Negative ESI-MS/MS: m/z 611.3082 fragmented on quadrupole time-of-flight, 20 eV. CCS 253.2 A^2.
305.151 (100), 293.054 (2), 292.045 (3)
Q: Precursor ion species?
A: [2M-H]-
Q: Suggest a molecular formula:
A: C16H22N2O4
Q: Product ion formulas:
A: 305.151 C16H21N2O4-
